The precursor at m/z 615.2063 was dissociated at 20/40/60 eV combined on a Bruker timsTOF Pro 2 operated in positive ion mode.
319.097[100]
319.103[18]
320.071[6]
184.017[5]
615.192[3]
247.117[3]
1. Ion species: [2M+Na]+
2. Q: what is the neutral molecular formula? C13H14F2N4O2
3. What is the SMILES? c12nc(C(=O)N3CCC(C(F)F)CC3)ccc1[nH]c(=O)[nH]2
4. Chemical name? 5-[4-(difluoromethyl)piperidine-1-carbonyl]-1H,2H,3H-imidazo[4,5-b]pyridin-2-one
